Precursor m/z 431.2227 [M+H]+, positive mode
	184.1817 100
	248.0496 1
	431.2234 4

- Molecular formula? C21H30N6O2S
- Precursor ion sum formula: C21H31N6O2S+
- MS2 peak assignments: 184.1817 C10H22N3+
- Candidate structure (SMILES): CCN1CCN(C2CCN(C(=O)Nc3nnc(Cc4cccc(OC)c4)s3)C2)CC1
- MS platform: Bruker timsTOF Pro 2
- Collision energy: 20 eV
- Collision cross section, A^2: 200.0
